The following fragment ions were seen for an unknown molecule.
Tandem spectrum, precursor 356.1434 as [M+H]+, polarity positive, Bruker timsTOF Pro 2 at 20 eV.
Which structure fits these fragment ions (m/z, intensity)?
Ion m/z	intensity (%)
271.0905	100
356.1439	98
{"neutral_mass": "355.1354", "precursor_ion": "C19H22N3O2S+", "fragments": "271.0905 C15H15N2OS+", "formula": "C19H21N3O2S", "rdbe": "11", "groups": "lactam, benzene ring, thiazole", "smiles": "CN1C(=O)CCc2cc(-c3csc(CCN4CCCC4=O)n3)ccc21", "name": "1-methyl-6-{2-[2-(2-oxopyrrolidin-1-yl)ethyl]-1,3-thiazol-4-yl}-1,2,3,4-tetrahydroquinolin-2-one"}
